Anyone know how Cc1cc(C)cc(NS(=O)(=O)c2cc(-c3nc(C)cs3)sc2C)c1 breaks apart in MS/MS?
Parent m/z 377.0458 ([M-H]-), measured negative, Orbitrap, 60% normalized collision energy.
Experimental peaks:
56.9798/5% 57.9752/5% 119.0734/37% 120.0812/84% 120.9986/18% 133.0107/6% 153.9783/54% 160.0219/12% 191.9937/41% 193.0016/100%
